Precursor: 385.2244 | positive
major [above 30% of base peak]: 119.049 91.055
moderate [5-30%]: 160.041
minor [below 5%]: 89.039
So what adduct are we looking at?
[M+H]+
neutral_monoisotopic_mass:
384.2161
Formula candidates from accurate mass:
C20H36Cl2F2 (+2.4 ppm), C21H28N4O3 (+2.6 ppm), C18H34F2O4S (+6.6 ppm); 57 CHNOPSFCl formulas within 10 ppm
Elemental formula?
C21H28N4O3
Which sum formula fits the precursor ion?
C21H29N4O3+
Which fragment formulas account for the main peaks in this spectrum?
160.041 C9H6NO2+, 119.049 C8H7O+, 91.055 C7H7+
Which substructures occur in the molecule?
amide; tertiary amine; benzene ring; piperidine
Predicted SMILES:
O1CCCC1c1nnc(C2CCCCN2C(=O)c2cccc(CN(C)C)c2)o1
Which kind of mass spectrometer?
Bruker timsTOF Pro 2
CE:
60 eV
CCS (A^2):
193.0
